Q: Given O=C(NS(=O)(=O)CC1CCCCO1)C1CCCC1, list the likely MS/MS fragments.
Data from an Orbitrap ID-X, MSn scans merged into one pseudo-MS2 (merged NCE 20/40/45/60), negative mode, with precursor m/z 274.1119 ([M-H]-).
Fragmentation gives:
strong at m/z 274.112 [C12H20NO4S-].
medium at m/z 41.998 [CNO-] 112.077 [C6H10NO-].
weak at m/z 63.962 [O2S-] 175.030 [C6H9NO3S-].
